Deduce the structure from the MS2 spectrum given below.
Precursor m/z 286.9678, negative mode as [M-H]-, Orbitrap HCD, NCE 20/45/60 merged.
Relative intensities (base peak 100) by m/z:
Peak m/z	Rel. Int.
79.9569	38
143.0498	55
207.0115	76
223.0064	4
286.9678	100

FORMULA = C10H8O6S2
NAME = 1,5-NAPHTHALENEDISULFONIC ACID
SMILES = S(=O)(=O)(O)c1cccc2c(S(=O)(=O)O)cccc12
